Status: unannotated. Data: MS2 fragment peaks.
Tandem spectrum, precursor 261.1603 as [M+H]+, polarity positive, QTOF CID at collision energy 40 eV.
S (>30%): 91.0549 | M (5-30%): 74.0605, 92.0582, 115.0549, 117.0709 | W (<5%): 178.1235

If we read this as [M+H]+, the neutral should be 261.1603 - 1.0073 = 260.1530 Da.
8 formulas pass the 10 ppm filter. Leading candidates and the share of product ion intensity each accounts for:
C8H20N8S -0.5 ppm, 72%
C15H20N2O2 +2.1 ppm, 100%
C8H17FN8O +8.0 ppm, 100%
Tied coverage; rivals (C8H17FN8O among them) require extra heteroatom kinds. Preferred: C15H20N2O2, +2.1 ppm, RDBE 7.
Annotated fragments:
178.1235 C11H16NO+, loss of C4H5NO
117.0709 C9H9+, loss of C6H12N2O2
115.0549 C9H7+, loss of C6H14N2O2
91.0549 C7H7+, loss of C8H14N2O2; benzyl/tropylium
74.0605 C3H8NO+, loss of C12H13NO
Substructure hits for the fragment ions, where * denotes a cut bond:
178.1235 *N1CCOC(Cc2ccccc2)C1
117.0709 *CC(*)Cc1ccccc1
115.0549 *CC(*)Cc1ccccc1
91.0549 *Cc1ccccc1
The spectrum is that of 2-benzyl-N-(prop-2-en-1-yl)morpholine-4-carboxamide, C15H20N2O2, SMILES C=CCNC(=O)N1CCOC(Cc2ccccc2)C1.
